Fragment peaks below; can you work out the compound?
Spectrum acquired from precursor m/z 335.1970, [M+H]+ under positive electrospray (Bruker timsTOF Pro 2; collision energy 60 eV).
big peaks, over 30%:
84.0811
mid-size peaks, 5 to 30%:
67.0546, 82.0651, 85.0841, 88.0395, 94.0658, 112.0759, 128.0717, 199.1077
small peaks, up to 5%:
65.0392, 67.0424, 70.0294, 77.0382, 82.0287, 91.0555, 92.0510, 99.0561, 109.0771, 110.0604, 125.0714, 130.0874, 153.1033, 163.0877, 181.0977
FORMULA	C18H26N2O4
SMILES	CC(C)c1ccccc1OCCNC(=O)N1CCCC(C(=O)O)C1
